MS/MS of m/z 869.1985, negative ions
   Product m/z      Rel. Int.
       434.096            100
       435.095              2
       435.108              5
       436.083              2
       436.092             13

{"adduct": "[2M-H]-", "formula": "C20H22ClN3O4S", "precursor_ion": "C40H43Cl2N6O8S2-", "instrument": "Bruker timsTOF Pro 2", "collision_energy": "20 eV", "ccs": "278.7"}
